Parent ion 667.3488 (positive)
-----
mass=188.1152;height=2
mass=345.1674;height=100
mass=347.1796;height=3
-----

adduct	[2M+Na]+
formula	C19H22N4O
fragments	345.1674 C19H22N4NaO+
rdbe	11
groups	amide; benzene ring; indole; pyrrolidine; pyrazole
smiles	Cc1cnn(CC2CCCN2C(=O)Cc2c[nH]c3ccccc23)c1
instrument	Bruker timsTOF Pro 2
collision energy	60 eV
ccs	250.9
